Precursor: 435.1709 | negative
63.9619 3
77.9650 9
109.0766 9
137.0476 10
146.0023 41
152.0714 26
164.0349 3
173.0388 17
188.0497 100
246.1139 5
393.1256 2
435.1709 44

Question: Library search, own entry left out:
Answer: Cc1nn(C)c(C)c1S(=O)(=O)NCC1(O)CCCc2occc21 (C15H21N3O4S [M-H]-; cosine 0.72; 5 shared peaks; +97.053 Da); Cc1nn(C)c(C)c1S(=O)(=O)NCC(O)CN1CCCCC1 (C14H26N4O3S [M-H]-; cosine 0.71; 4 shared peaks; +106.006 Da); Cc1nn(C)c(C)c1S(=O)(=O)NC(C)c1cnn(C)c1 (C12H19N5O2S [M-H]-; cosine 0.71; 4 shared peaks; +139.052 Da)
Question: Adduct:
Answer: [M-H]-
Question: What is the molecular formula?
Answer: C20H28N4O5S
Question: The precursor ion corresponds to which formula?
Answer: C20H27N4O5S-
Question: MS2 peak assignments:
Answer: 246.1139 C14H16NO3-; 188.0497 C6H10N3O2S-; 173.0388 C6H9N2O2S-; 152.0714 C8H10NO2-; 146.0023 C3H4N3O2S-; 109.0766 C6H9N2-; 77.9650 NO2S-; 63.9619 O2S-
Question: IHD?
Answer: 9
Question: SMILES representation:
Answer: N(C(=O)C1CCN(S(=O)(=O)c2cn(C(C)C)cn2)CC1)c1cc(OC)cc(OC)c1
Question: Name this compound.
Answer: N-(3,5-DIMETHOXYPHENYL)-1-{[1-(PROPAN-2-YL)-1H-IMIDAZOL-4-YL]SULFONYL}PIPERIDINE-4-CARBOXAMIDE
Question: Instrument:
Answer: Orbitrap ID-X
Question: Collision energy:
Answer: NCE 20/45/60 merged
